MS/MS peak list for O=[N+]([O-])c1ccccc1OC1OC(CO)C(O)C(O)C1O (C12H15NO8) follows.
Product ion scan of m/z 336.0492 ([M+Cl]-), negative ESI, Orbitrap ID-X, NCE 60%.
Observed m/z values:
MZ:
138.0193, 108.0213, 45.9930
height:
100, 41, 8
